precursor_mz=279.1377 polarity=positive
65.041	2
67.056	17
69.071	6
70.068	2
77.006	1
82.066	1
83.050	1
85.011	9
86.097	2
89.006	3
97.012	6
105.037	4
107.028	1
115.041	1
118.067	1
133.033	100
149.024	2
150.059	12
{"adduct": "[M+H]+", "formula": "C11H22N2O4S", "fragments": "150.059 C5H12NO2S+, 133.033 C5H9O2S+, 105.037 C4H9OS+, 85.011 C4H5S+, 69.071 C5H9+, 67.056 C5H7+", "smiles": "CC(C)C(CO)NC(=O)NC1CCCS(=O)(=O)C1", "instrument": "Bruker timsTOF Pro 2", "collision_energy": "60 eV", "ccs": "166.7"}
